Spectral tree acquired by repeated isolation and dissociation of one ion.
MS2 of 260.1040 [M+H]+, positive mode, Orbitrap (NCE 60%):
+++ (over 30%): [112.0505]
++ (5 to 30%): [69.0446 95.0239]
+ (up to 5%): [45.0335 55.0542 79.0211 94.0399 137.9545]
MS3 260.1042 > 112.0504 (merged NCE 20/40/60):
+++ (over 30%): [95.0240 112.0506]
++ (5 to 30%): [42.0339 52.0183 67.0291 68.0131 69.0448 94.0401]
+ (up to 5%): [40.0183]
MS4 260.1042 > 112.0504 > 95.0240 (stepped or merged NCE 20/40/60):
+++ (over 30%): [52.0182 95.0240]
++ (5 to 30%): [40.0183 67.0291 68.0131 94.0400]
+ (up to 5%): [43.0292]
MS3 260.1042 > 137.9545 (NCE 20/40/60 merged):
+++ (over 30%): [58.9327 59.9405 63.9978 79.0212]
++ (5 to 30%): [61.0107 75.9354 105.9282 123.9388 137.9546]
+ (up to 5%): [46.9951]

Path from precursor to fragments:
C10H15FN3O4+ -(C6H9FO3)-> C4H6N3O+ -(H3N)-> C4H3N2O+
- Which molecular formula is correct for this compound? C10H14FN3O4
- Class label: Pyrimidine nucleosides / Pyrimidine 2-deoxyribonucleosides
- Proposed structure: CC1(F)C(O)C(CO)OC1n1ccc(N)nc1=O
